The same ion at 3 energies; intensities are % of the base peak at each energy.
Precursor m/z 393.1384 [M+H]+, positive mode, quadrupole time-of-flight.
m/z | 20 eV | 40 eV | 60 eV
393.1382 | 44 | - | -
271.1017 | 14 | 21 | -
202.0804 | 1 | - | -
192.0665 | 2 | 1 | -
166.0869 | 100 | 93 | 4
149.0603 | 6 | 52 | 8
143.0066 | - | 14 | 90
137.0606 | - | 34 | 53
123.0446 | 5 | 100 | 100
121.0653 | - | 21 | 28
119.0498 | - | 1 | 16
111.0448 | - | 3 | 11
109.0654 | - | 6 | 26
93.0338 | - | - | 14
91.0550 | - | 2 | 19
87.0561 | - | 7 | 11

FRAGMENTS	271.1017 C13H17ClFN2O+; 149.0603 C9H9O2+; 121.0653 C8H9O+; 93.0338 C6H5O+; 87.0561 C3H7N2O+
FORMULA	C20H22ClFN2O3
SMILES	CC(C)(CNC(=O)N1CCOc2cc(O)ccc2C1)c1cccc(Cl)c1F
